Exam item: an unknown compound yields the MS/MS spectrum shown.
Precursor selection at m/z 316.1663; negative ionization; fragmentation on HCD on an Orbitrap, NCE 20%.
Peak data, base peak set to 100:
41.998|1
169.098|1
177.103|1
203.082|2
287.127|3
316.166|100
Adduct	[M-H]-
Neutral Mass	317.1739
Formula	C17H23N3O3
Smiles	CCC1(CC)NC(=O)N(CC(=O)Nc2cc(C)cc(C)c2)C1=O
